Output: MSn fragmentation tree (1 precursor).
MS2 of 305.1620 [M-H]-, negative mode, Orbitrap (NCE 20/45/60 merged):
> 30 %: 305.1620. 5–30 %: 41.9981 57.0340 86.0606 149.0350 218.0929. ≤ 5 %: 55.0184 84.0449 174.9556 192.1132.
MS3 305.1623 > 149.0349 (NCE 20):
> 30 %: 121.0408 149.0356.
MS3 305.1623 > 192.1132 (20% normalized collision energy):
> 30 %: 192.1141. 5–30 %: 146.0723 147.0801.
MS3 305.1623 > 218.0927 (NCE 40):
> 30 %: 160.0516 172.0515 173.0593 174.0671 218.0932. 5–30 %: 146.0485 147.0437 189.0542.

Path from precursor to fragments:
C15H21N4O3- -(C5H7NO2)-> C10H14N3O-
C15H21N4O3- -(C4H9NO)-> C11H12N3O2-
Formula: C15H22N4O3
Smiles: Cc1nc(N2CCOCC2)ccc1NC(=O)N1CC(CO)C1
